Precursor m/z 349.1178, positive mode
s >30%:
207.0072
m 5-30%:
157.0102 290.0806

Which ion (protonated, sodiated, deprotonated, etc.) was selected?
[M+H]+
Possible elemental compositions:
C15H16F4N2O3 (+2.4 ppm), C13H24F3O3PS (-8.8 ppm), C10H15ClF2N10 (-9.3 ppm); 98 CHNOPSFCl formulas within 10 ppm
Neutral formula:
C15H16F4N2O3
Fragment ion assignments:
290.0806 C13H12F4NO2+
What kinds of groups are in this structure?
amide, benzene ring, piperidine, aryl fluoride
In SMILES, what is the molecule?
C1CCCN(C(=O)c2c(F)cc(OC(F)F)cc2F)C1CC(N)=O
MS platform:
Bruker timsTOF Pro 2
Energy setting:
40 eV
Collision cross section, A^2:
172.4
